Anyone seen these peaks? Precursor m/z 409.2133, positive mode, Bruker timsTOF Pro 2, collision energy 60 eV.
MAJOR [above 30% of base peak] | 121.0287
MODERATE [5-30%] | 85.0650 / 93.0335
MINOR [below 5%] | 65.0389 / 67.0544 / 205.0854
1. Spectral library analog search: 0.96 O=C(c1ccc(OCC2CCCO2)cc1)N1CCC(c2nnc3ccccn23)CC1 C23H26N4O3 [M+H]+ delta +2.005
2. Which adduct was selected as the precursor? [M+H]+
3. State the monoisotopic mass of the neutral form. 408.2049
4. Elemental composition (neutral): C24H28N2O4
5. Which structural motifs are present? amide; benzene ring; piperidine
6. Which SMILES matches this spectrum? O=C(Nc1ccccc1)C1CCN(C(=O)c2ccc(OCC3CCCO3)cc2)CC1
